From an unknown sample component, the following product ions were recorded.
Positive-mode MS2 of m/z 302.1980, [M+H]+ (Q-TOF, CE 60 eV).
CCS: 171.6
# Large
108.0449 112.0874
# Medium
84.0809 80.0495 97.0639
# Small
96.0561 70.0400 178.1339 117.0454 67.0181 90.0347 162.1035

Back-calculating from [M+H]+, 302.1980 - 1.0073 yields a neutral mass of 301.1907 Da.
Candidates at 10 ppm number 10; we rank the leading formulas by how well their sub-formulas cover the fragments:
C16H23N5O +1.5 ppm, 100%
C13H24FN5O2 -2.3 ppm, 100%
C14H28N3O2P -4.0 ppm, 98%
C13H27N5OS -9.7 ppm, 97%
Equal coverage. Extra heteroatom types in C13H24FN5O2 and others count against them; C16H23N5O stands (+1.5 ppm, RDBE 8).
Fragments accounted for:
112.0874 C5H10N3+, loss of C11H14N2O
108.0449 C6H6NO+, loss of C10H18N4
97.0639 C6H9O+, loss of C10H15N5
96.0561 C4H6N3+, loss of C12H18N2O
84.0809 C5H10N+, loss of C11H14N4O; tetrahydropyridinium (piperidine type)
80.0495 C5H6N+, loss of C11H18N4O
Identified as [nH]1ccc(C(=O)N2CCCCC2c2n[nH]c(C(C)C)n2)c1C (molecular formula C16H23N5O).
